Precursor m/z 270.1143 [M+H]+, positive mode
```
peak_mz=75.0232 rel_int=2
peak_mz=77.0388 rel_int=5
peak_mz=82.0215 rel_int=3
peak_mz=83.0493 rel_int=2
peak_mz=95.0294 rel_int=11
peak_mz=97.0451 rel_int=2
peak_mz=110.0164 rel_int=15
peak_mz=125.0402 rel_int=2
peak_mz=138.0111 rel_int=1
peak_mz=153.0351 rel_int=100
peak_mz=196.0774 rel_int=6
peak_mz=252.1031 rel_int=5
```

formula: C13H16FNO4
fragments: 252.1031 C13H15FNO3+; 196.0774 C10H11FNO2+; 153.0351 C8H6FO2+; 110.0164 C6H3FO+; 95.0294 C6H4F+; 82.0215 C5H3F+; 77.0388 C6H5+
smiles: N(C(=O)c1ccc(OC)cc1F)C(C)C(C)C(=O)O
instrument: Bruker timsTOF Pro 2
collision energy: stepped 20/40/60 eV
ccs: 155.9
